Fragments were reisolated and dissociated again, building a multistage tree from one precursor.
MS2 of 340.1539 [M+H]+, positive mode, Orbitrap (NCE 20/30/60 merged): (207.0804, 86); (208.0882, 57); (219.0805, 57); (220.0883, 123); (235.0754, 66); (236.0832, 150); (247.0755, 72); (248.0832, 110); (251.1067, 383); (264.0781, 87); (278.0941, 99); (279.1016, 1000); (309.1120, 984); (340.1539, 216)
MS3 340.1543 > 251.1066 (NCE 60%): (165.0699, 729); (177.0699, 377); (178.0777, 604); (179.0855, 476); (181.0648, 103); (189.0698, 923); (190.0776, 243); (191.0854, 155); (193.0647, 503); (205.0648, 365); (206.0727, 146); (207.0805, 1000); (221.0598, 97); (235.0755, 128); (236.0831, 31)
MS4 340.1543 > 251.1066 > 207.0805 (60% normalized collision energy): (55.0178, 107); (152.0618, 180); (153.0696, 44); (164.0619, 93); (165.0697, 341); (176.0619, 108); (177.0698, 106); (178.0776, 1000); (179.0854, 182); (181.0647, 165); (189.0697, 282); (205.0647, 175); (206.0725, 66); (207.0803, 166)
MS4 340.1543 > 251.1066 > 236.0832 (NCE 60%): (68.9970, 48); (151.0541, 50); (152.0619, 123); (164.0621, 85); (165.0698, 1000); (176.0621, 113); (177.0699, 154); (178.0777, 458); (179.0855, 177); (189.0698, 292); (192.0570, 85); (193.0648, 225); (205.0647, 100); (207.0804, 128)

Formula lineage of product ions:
C20H22NO4+ -(C3H7NO2)-> C17H15O2+ -(C2H4O)-> C15H11O+
C20H22NO4+ -(C3H7NO2)-> C17H15O2+ -(CH3)-> C16H12O2+
FORMULA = C20H21NO4
NAME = L-dicentrine
SMILES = COc1cc2c(cc1OC)-c1c3c(cc4c1C(C2)N(C)CC4)OCO3
REPORTED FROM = Stephania pierrei, Stephania abyssinica, Ocotea leucoxylon, among others
